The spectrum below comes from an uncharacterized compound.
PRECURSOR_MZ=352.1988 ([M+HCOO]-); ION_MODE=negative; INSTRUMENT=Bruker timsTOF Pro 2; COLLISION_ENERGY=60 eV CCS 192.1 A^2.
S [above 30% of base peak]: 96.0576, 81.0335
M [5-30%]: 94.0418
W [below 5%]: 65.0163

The [M+HCOO]- assignment implies a neutral mass of 352.1988 - 44.9982 = 307.2006 Da.
Mass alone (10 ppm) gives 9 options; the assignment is C15H25N5O2, error -0.7 ppm, RDBE 6.
Given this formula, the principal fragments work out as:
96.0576 C4H6N3-, loss of C12H20N2O4
94.0418 C4H4N3-, loss of C12H22N2O4
81.0335 C5H5O-, loss of C11H21N5O3
Give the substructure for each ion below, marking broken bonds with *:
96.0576 *Nc1ccnn1C
94.0418 *Nc1ccnn1C
ID: CC(C)CC(=O)N1CCC(NC(=O)Nc2ccnn2C)CC1  FORMULA: C15H25N5O2
